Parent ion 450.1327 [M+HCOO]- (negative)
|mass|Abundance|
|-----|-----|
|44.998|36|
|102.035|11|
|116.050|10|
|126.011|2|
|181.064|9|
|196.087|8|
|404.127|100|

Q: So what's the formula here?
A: C22H20ClN5O
Q: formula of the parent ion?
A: C23H21ClN5O3-
Q: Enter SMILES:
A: N#Cc1ccc(Cn2cncc2CN2CCN(c3cccc(Cl)c3)C(=O)C2)cc1
Q: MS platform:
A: Orbitrap ID-X
Q: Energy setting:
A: stepped or merged NCE 15/20/60
